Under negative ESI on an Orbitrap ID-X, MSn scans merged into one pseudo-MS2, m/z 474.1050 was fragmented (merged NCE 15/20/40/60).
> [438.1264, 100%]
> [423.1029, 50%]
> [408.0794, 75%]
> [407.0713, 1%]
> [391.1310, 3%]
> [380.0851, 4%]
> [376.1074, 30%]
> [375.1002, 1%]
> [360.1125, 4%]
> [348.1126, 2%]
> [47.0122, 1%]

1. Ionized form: [M+Cl]-
2. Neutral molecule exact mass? 439.1354
3. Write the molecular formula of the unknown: C26H21N3O2S
4. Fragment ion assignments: 438.1264 C26H20N3O2S-; 423.1029 C25H17N3O2S-; 360.1125 C24H14N3O-
5. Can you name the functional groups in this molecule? methoxy; benzene ring; pyridine; imidazole
6. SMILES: COc1ccc2cc(-c3nc(-c4ccc([S+](C)[O-])cc4)[nH]c3-c3ccncc3)ccc2c1
